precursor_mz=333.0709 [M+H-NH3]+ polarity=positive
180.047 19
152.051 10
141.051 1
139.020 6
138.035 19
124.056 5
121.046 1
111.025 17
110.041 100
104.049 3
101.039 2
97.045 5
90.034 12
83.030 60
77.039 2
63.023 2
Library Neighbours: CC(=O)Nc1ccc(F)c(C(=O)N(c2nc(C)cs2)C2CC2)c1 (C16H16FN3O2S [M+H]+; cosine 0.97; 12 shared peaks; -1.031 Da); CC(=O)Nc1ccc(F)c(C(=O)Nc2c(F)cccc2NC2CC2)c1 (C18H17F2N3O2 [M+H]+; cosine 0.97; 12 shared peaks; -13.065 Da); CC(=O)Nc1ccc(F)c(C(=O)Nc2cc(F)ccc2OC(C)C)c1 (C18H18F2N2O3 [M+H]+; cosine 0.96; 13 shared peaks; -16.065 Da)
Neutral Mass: 349.0896
Candidate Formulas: C24H12FNO (-0.3 ppm), C16H16FN3O3S (+1.5 ppm), C12H16FN3O8 (-5.6 ppm), C10H21ClFN3O5S (+7.8 ppm); 99 CHNOPSFCl formulas within 10 ppm
Formula: C16H16FN3O3S
Precursor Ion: C16H14FN2O3S+
Smiles: CC(=O)Nc1ccc(F)c(C(=O)Nc2sc(C)c(C)c2C(N)=O)c1
Instrument: Bruker timsTOF Pro 2
Collision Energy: 60 eV
Ccs: 174.9
